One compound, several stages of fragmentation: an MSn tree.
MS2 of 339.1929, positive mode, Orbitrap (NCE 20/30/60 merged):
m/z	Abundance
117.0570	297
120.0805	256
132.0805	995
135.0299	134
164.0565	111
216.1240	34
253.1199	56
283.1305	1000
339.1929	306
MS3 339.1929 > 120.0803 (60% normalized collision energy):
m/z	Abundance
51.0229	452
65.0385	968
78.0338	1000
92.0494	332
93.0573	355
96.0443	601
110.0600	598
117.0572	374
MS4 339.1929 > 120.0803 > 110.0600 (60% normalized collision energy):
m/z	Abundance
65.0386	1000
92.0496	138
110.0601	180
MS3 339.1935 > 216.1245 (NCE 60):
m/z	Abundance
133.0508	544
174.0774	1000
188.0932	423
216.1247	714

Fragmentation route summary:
C18H23N6O+ -(C10H13N5O)-> C8H10N+
C18H23N6O+ -(C7H9NO)-> C11H14N5+
ADDUCT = [M+H]+
FORMULA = C18H22N6O
SMILES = CC(C)(C)n1ncc2c(=O)[nH]c(N3CCC(c4ccccn4)C3)nc21
